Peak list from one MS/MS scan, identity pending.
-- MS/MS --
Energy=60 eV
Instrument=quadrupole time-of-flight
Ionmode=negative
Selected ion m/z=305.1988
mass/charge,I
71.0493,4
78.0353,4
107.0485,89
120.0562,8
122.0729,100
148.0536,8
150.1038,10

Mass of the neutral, [M-H]- basis: 305.1988 + 1.0073 = 306.2061 Da
Tolerance 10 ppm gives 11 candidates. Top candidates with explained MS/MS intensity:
C9H26N10S -0.6 ppm, 96%
C16H26N4O2 +1.6 ppm, 100%
C9H23FN10O +6.7 ppm, 93%
C14H25F3N4 +9.6 ppm, 93%
C16H26N4O2 (+1.6 ppm, RDBE 6) gives the best fit to the product ions.
Fragments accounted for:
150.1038 C8H12N3-, loss of C8H13NO2
148.0536 C7H6N3O-, loss of C9H19NO
122.0729 C6H8N3-, loss of C10H17NO2
120.0562 C6H6N3-, loss of C10H19NO2
107.0485 C7H7O-, loss of C9H18N4O
78.0353 C5H4N-, loss of C11H21N3O2
71.0493 C4H7O-, loss of C12H18N4O
Likely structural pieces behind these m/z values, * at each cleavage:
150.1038 *Nc1cc(C2CCC2)nn1C
71.0493 *OC(*)(C)CC
The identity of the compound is CCC1(C)CN(C(=O)Nc2cc(C3CCC3)nn2C)CCO1, formula C16H26N4O2.
Remember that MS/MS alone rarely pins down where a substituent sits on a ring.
